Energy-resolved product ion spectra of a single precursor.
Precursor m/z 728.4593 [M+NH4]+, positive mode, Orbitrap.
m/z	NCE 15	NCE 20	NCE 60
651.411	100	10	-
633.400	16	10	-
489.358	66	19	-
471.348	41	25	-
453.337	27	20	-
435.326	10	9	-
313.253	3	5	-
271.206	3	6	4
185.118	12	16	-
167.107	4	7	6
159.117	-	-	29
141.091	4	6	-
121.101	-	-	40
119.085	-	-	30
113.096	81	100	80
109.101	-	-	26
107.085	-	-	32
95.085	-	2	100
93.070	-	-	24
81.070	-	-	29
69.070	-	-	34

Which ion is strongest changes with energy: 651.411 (C36H59O10+) at the low end, 95.085 (C7H11+) at the high end.
Elemental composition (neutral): C38H62O12. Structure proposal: CC(=O)OC1CC2(C)C3CC=C4C(CC(OC5OC(CO)C(O)C(O)C5O)C(O)C4(C)C)C3(C)CCC2(C)C1C(C)(O)C(=O)CCC(C)(C)O.
